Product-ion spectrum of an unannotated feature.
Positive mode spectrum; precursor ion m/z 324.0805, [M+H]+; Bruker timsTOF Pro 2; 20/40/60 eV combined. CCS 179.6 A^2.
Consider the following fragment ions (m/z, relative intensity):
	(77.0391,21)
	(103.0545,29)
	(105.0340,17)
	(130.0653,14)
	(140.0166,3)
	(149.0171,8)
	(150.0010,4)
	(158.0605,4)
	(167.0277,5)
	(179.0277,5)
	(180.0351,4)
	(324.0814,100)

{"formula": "C17H13N3O2S", "smiles": "Cc1csc2c(=O)n(Cc3cc(-c4ccccc4)on3)cnc12"}
